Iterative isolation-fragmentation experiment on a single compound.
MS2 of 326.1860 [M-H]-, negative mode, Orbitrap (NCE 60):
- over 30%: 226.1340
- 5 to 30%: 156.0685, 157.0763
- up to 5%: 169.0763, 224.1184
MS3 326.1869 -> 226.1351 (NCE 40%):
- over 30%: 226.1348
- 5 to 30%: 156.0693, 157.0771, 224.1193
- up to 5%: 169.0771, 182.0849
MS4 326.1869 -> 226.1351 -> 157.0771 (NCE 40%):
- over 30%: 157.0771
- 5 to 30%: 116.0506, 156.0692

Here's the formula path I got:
C19H24N3O2- -(C5H8O2)-> C14H16N3- -(C4H7N)-> C10H9N2-
Q: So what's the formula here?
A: C19H25N3O2
Q: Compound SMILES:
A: c1(C2CCCN(C(=O)OC(C)(C)C)C2)ncc(-c2ccccc2)[nH]1
